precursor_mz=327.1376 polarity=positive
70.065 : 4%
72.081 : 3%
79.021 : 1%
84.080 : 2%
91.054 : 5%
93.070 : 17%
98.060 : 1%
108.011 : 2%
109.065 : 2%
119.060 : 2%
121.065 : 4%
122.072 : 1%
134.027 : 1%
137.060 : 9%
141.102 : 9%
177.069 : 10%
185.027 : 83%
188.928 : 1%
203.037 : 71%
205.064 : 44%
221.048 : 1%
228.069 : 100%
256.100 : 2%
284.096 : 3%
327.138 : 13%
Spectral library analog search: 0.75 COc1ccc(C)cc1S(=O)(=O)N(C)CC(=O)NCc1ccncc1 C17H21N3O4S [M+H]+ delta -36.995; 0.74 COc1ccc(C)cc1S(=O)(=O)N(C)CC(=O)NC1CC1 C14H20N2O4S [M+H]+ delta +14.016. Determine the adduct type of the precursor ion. [M+H]+. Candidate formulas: C15H22N2O4S (+0.9 ppm), C14H20FN4O2P (-1.4 ppm), C18H19ClN4 (+1.5 ppm), C12H20F6O3 (-4.1 ppm); 29 CHNOPSFCl formulas within 5 ppm. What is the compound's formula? C15H22N2O4S. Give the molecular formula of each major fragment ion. 228.069 C10H14NO3S+, 205.064 C7H13N2O3S+, 185.027 C8H9O3S+, 177.069 C6H13N2O2S+, 93.070 C7H9+. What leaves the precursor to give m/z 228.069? C5H9NO. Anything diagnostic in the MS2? 70.065 = pyrrolinium (proline/pyrrolidine immonium). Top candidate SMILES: COc1ccc(C)cc1S(=O)(=O)N(C)CC(=O)N1CCCC1. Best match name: 2-Methoxy-5,N-dimethyl-N-(2-oxo-2-pyrrolidin-1-yl-ethyl)-benzenesulfonamide. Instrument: Orbitrap ID-X. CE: NCE 30%.
